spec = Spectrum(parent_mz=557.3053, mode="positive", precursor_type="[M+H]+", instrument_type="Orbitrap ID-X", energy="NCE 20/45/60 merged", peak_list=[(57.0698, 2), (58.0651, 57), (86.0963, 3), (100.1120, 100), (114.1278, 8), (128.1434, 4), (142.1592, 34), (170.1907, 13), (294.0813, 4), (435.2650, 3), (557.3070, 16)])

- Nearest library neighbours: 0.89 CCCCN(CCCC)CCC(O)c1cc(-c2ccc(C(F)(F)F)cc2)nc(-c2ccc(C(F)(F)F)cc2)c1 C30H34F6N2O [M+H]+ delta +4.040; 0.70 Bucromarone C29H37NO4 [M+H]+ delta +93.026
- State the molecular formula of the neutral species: C31H44N2O5S
- Assign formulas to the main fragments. 170.1907 C11H24N+; 142.1592 C9H20N+; 128.1434 C8H18N+; 114.1278 C7H16N+; 100.1120 C6H14N+
- double_bond_equivalents: 11
- Based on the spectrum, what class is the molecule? Organooxygen compounds / Carbonyl compounds
- Proposed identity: Dronedarone
- Structural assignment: CCCCc1oc2ccc(NS(C)(=O)=O)cc2c1C(=O)c1ccc(OCCCN(CCCC)CCCC)cc1
